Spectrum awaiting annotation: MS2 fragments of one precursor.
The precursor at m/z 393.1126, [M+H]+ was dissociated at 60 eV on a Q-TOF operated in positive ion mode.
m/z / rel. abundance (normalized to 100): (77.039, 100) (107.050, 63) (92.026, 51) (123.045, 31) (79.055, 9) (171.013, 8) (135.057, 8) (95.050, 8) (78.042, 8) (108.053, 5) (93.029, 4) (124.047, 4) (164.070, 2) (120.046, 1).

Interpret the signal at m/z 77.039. C6H5+
Diagnostic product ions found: 77.039 = phenyl
Determine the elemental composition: C18H20N2O6S
Functional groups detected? ester; amide; methoxy; sulfonamide; benzene ring
Structure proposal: COC(=O)c1ccc(NC(=O)CN(C)S(=O)(=O)c2ccc(OC)cc2)cc1
Compound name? methyl 4-[2-(N-methyl-4-methoxybenzenesulfonamido)acetamido]benzoate
